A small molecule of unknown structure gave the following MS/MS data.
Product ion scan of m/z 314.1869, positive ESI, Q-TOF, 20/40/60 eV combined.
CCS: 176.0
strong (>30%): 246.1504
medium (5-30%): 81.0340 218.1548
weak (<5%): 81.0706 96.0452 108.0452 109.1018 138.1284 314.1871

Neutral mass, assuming [M+H]+: 314.1869 - 1.0073 = 313.1796 Da.
Taking C18H23N3O2 from the 26 candidates at 10 ppm (+1.9 ppm error, RDBE 9).
Interpretation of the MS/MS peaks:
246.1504 C15H20NO2+, loss of C3H4N2
218.1548 C14H20NO+, loss of C4H4N2O
81.0340 C5H5O+, loss of C13H19N3O
Pieces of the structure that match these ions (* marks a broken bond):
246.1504 *Cc1ccc(C(=O)N2CC(C)(C)C3CCCC32)o1
81.0340 *Cc1ccc(*)o1
Formula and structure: C18H23N3O2; CC1(C)CN(C(=O)c2ccc(Cn3cccn3)o2)C2CCCC21
